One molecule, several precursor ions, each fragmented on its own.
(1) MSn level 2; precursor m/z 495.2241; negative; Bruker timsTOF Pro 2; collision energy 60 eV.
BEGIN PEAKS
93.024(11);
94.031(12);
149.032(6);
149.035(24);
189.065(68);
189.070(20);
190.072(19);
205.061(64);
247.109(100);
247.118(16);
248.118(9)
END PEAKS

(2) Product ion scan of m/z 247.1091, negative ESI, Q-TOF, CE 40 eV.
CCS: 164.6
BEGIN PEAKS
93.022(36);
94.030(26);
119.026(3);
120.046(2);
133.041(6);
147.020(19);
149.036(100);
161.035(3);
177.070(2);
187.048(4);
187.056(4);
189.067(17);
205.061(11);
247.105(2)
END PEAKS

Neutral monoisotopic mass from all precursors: 248.1157 from 495.2241 as [2M-H]-; 248.1164 from 247.1091 as [M-H]-.
Give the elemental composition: C13H16N2O3. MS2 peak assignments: from the [M-H]- precursor, 189.067 C10H9N2O2-; 149.036 C7H5N2O2-; 147.020 C7H3N2O2-; 94.030 C5H4NO-; 93.022 C5H3NO-. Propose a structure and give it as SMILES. C=CCOC1CCN(C(=O)c2cncc(O)c2)C1.
